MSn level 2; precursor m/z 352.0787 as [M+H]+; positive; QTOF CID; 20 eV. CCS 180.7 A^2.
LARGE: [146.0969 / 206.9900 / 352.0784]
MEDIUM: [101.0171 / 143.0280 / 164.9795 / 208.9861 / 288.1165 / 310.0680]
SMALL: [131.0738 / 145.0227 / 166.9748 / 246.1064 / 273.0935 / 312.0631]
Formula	C15H17N3O3S2
Fragments	310.0680 C13H16N3O2S2+, 164.9795 C3H5N2O2S2+, 146.0969 C10H12N+, 143.0280 C5H7N2OS+, 101.0171 C3H5N2S+
Neutral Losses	C2H2O (ketene) to 310.0680
Smiles	CC(=O)Nc1ncc(S(=O)(=O)N2CCc3cc(C)c(C)cc32)s1
